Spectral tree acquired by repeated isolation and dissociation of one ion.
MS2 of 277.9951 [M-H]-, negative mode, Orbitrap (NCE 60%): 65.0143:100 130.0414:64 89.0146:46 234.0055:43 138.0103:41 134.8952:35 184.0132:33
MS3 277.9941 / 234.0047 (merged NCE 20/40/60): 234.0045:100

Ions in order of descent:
C9H4ClF3N3O2-, minus CO2 gives C8H4ClF3N3-
{"formula": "C9H5ClF3N3O2", "smiles": "Cc1cc(C(F)(F)F)n2nc(C(=O)O)c(Cl)c2n1"}
